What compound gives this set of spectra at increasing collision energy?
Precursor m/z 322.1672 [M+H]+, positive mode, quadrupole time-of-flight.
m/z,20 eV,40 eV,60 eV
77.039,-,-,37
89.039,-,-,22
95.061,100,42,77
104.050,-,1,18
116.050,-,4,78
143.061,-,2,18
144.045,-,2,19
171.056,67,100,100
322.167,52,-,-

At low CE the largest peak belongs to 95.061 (C5H7N2+); by high CE, 171.056 (C10H7N2O+) is largest.
{"formula": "C18H19N5O", "smiles": "c1(CN(C(=O)c2cnn(-c3ccccc3)c2)C2CC2)nccn1C"}
